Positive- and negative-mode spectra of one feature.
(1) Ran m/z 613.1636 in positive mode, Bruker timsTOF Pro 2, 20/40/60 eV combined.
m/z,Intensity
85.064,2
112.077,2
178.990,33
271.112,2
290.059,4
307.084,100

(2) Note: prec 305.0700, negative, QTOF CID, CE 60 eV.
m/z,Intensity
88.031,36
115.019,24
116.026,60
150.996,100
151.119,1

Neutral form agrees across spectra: 306.0782 from 613.1636 as [2M+H]+; 306.0773 from 305.0700 as [M-H]-.
Question: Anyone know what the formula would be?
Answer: C15H15ClN2O3
Question: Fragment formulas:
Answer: from the [M-H]- precursor, 150.996 C8H4ClO-, 115.019 C8H3O-, 88.031 C7H4-
Question: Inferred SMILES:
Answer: CC1NC(=O)CCC1NC(=O)c1c(Cl)oc2ccccc12
